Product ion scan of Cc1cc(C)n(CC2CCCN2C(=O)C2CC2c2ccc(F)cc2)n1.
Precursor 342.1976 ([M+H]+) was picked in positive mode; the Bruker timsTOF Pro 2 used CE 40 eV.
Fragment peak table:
strong (>30%): 84.0808 246.1294
medium (5-30%): 135.0609 145.0453 163.0559
weak (<5%): 109.0448 115.0544 133.0454 173.0515
Ion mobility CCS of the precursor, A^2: 188.1
